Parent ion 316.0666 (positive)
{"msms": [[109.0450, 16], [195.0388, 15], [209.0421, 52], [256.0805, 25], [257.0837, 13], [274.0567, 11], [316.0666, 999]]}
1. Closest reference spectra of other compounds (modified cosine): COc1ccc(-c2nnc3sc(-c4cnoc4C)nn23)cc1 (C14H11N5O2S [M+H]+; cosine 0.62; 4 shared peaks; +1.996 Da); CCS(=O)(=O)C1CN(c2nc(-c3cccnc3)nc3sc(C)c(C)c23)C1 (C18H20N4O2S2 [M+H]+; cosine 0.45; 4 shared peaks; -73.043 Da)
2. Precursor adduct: [M+H]+
3. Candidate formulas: C15H16Cl2FNO (+0.1 ppm), C14H16ClFNO2P (+0.6 ppm), C14H10FN5OS (+1.0 ppm), C16H14ClN3S (-1.2 ppm), C18H15Cl2N (+3.7 ppm); 29 CHNOPSFCl formulas within 5 ppm
4. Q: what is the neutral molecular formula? C14H10FN5OS
5. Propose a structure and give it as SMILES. Cc1oncc1-c1nn2c(Cc3ccccc3F)nnc2s1
6. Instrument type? Orbitrap ID-X
7. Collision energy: 20% (normalized)
